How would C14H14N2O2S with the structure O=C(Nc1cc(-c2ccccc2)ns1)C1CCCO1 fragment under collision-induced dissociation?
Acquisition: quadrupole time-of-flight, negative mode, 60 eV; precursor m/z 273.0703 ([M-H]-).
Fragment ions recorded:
strong (>30%): 81.9757
medium (5-30%): 65.9998 70.9844 138.0562 160.0221 175.0342 203.0285
weak (<5%): 81.0347 109.0510 174.0261
